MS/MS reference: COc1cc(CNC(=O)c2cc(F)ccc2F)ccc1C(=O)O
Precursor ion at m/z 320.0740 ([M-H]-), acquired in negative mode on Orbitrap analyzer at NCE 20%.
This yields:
102.035:2 "C7H4N-",113.021:100 "C6H3F2-",118.030:5 "C7H4NO-",132.046:5 "C8H6NO-",134.061:7 "C8H8NO-",157.011:3,160.041:4 "C9H6NO2-",162.056:11 "C9H8NO2-",206.046:4 "C10H8NO4-",256.078:2 "C15H11FNO2-",276.084:7 "C15H12F2NO2-"
